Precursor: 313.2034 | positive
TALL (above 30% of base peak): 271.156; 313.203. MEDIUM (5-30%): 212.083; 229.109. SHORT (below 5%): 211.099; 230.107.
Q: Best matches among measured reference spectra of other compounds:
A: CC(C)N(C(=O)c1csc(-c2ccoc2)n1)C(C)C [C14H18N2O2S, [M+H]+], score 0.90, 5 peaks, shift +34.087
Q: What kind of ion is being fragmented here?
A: [M+H]+
Q: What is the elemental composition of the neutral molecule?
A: C18H24N4O
Q: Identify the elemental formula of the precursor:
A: C18H25N4O+
Q: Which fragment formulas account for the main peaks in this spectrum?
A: 271.156 C15H19N4O+, 229.109 C12H13N4O+, 212.083 C12H10N3O+
Q: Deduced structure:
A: CC(C)N(C(=O)c1nc(C2CC2)n(-c2ccccc2)n1)C(C)C
Q: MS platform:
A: Bruker timsTOF Pro 2
Q: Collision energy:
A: 20 eV
Q: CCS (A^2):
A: 180.0
